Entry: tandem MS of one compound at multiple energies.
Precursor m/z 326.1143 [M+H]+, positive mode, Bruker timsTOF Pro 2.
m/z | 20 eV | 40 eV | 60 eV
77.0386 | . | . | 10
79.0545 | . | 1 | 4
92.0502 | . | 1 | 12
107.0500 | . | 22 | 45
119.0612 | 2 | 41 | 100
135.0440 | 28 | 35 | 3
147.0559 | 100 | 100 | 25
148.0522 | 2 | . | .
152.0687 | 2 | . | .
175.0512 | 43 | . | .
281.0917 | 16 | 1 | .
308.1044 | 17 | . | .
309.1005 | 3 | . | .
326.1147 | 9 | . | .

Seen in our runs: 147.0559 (C8H7N2O+) tops the low-energy scan, 119.0612 (C7H7N2+) tops the high-energy scan.
Question: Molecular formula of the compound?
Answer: C17H15N3O4
Question: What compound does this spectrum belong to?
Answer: 4-{[2-(2-oxo-2,3-dihydro-1H-1,3-benzodiazol-1-yl)acetamido]methyl}benzoic acid
Question: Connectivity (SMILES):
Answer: O=C(Cn1c(=O)[nH]c2ccccc21)NCc1ccc(C(=O)O)cc1
